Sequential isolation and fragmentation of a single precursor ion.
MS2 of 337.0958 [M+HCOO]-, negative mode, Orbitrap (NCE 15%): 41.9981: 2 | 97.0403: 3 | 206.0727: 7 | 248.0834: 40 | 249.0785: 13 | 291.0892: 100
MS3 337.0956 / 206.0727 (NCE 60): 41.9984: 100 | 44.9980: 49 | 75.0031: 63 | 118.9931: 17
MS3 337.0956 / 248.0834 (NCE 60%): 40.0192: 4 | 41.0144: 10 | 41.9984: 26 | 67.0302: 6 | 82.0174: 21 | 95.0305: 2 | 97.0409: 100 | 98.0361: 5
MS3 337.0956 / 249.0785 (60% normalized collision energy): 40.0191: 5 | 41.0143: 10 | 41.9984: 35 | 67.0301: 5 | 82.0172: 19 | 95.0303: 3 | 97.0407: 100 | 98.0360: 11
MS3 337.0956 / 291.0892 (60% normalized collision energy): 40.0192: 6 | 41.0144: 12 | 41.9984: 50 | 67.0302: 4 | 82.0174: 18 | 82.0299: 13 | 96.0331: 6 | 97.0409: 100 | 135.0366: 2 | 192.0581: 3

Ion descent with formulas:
C14H14FN4O5-, minus C2H3NO3 gives C12H11FN3O2-
C14H14FN4O5-, minus CH2O2 gives C13H12FN4O3-
FORMULA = C13H13FN4O3
SMILES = Cc1cc(NC(=O)CNc2ccc(F)c(C(N)=O)c2)no1
